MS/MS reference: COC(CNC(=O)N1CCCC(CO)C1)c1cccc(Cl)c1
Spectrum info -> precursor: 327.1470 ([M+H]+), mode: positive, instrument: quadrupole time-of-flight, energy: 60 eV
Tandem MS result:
**dominant (30-100%)** 79.0556 [C6H7+], 81.0710 [C6H9+], 88.0401, 98.0977 [C6H12N+]
**intermediate (5-30%)** 70.0661 [C4H8N+], 77.0396 [C6H5+], 82.0301 [C4H4NO+], 96.0819 [C6H10N+], 97.0660 [C6H9O+], 116.1078 [C6H14NO+], 118.0662 [C8H8N+], 119.0740 [C8H9N+], 142.0877 [C7H12NO2+], 162.0114 [C9H5ClN+]
**minor (0-5%)** 84.0817 [C5H10N+], 91.0552 [C7H7+], 94.0659 [C6H8N+], 117.0585 [C8H7N+], 124.0764 [C7H10NO+], 154.0425 [C8H9ClN+]
